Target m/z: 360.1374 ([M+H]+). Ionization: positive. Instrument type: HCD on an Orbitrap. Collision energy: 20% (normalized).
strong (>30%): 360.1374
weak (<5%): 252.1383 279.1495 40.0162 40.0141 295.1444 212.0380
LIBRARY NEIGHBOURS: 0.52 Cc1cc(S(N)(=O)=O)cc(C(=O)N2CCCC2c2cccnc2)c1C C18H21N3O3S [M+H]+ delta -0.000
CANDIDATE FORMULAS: C18H21N3O3S (-0.7 ppm), C15H25ClF3NOS (+1.0 ppm), C26H17NO (-2.5 ppm); 38 CHNOPSFCl formulas within 5 ppm
FORMULA: C18H21N3O3S
GROUPS: amide; sulfonamide; benzene ring; pyridine; pyrrolidine
SMILES: Cc1cc(S(N)(=O)=O)cc(C(=O)N2CCCC2c2ccncc2)c1C
